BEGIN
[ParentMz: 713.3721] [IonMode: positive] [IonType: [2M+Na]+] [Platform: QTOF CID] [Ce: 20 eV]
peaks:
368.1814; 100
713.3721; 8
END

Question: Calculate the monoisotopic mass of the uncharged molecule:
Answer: 345.1913
Question: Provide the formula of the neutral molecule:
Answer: C16H23N7O2
Question: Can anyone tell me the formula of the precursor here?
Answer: C32H46N14NaO4+
